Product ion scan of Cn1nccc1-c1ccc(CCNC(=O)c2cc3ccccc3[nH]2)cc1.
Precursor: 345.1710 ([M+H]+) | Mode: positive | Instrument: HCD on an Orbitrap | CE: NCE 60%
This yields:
strong (>30%): 202.1338 185.1073 172.0995
medium (5-30%): 144.0443 144.0807 118.0650 157.0759 158.0963 173.1073 143.0728 130.0651 117.0697
